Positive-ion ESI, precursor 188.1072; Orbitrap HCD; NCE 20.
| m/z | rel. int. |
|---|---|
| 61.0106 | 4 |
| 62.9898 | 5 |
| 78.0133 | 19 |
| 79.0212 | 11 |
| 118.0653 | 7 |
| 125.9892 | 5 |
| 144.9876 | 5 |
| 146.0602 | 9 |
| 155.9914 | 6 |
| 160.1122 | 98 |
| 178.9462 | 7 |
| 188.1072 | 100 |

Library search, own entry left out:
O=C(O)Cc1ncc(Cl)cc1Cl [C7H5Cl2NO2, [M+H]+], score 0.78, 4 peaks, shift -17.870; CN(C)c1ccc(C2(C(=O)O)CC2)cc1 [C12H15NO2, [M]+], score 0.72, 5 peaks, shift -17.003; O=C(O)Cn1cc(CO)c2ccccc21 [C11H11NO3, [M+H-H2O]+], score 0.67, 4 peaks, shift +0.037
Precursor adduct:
[M+H-H2O]+
Formulas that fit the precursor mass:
C12H15NO2 (+1.0 ppm), C5H15N7S (-2.3 ppm), C9H16FNO3 (-4.6 ppm)
Write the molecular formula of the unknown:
C12H15NO2
Compute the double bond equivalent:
6
Identified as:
2-[2-(pyrrolidin-1-yl)phenyl]acetic acid
Canonical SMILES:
O=C(O)Cc1ccccc1N1CCCC1
